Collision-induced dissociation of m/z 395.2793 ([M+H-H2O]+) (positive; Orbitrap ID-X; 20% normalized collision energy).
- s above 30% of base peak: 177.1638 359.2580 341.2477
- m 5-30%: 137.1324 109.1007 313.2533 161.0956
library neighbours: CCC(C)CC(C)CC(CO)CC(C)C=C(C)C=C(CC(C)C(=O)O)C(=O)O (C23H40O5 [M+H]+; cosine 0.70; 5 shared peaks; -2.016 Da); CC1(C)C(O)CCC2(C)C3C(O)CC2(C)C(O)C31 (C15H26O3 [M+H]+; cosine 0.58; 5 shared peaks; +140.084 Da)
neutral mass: 412.2825
formula: C23H40O6
fragments: 359.2580 C23H35O3+, 341.2477 C23H33O2+, 313.2533 C22H33O+, 177.1638 C13H21+, 161.0956 C11H13O+, 137.1324 C10H17+, 109.1007 C8H13+
neutral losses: H4O2 (two waters) to 359.2580
class: Prenol lipids / Diterpenoids
smiles: CC(C=C(C)C=C(CC(C)C(=O)O)C(=O)O)CC(CO)CC(C)CC(C)C(C)O
